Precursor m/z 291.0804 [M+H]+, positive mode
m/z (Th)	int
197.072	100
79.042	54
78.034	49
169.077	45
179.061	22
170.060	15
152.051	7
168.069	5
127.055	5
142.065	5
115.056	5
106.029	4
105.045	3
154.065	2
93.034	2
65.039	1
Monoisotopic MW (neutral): 290.0725
What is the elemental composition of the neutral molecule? C14H14N2O3S
List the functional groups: amide; sulfone; benzene ring; pyridine
What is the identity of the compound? N-[2-(ethanesulfonyl)phenyl]pyridine-3-carboxamide
2D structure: c1(S(=O)(=O)CC)ccccc1NC(=O)c1cccnc1
Which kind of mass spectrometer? Bruker timsTOF Pro 2
Energy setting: 60 eV
CCS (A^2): 169.1
